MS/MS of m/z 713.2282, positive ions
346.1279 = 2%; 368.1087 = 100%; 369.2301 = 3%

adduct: [2M+Na]+
formula: C16H18F3NO4
precursor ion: C32H36F6N2NaO8+
instrument: Bruker timsTOF Pro 2
collision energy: stepped 20/40/60 eV
ccs: 252.9
